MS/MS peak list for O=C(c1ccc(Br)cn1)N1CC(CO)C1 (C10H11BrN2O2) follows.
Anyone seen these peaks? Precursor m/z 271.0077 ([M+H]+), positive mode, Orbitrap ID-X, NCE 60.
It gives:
over 30% at m/z 173.9551.
5 to 30% at m/z 155.9443	201.9500.
up to 5% at m/z 76.0181	112.0393.
